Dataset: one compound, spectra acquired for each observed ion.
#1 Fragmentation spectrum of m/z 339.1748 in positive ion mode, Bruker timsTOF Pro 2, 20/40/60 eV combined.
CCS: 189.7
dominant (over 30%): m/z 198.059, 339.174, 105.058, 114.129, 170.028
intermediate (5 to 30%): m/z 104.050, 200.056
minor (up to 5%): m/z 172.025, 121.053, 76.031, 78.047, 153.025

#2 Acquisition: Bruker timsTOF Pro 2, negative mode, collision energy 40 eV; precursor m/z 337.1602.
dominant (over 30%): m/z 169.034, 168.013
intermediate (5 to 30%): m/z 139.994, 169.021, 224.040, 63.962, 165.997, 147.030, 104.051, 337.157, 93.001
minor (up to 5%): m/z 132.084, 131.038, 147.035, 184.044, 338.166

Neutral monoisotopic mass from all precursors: 338.1675 from 339.1748 as [M+H]+, 338.1675 from 337.1602 as [M-H]-.
formula: C17H26N2O3S
fragments: from the [M-H]- precursor, 224.040 C10H10NO3S-; 169.034 C8H9O2S-; 169.021 C7H7NO2S-; 168.013 C7H6NO2S-; 139.994 C6H4O2S-
smiles: CCS(=O)(=O)c1ccc(NCC(=O)N2CCCCCCC2)cc1
